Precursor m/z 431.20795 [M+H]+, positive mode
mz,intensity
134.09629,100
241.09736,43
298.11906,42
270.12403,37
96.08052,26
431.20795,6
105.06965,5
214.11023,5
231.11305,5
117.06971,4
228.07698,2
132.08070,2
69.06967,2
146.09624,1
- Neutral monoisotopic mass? 430.2005
- What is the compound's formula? C25H26N4O3
- Assigned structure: O=C(NCC(=O)N1CCc2ccccc2C1)c1ccc2c(=O)n3c(nc2c1)CCCCC3
- Instrument: Orbitrap ID-X
- Energy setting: merged NCE 20/30/60
